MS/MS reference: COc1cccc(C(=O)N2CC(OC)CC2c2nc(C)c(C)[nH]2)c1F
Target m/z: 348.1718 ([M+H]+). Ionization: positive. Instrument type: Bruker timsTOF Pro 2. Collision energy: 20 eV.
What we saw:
dominant (> 30 %): m/z 147.092 [C9H11N2+] 348.172 [C18H23FN3O3+]
intermediate (5–30 %): m/z 153.035 [C8H6FO2+] 316.145 [C17H19FN3O2+]
minor (≤ 5 %): m/z 123.092 226.087 [C11H13FNO3+] 252.104 [C13H15FNO3+]
